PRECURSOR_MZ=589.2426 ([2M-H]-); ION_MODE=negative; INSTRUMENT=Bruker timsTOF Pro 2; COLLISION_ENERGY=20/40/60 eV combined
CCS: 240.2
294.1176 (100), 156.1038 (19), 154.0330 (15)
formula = C15H21NO3S
fragments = 294.1176 C15H20NO3S-; 156.1038 C8H14NO2-; 154.0330 C7H8NOS-
smiles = C1CCCCC1(CC(=O)O)NC(=O)CCc1ccsc1
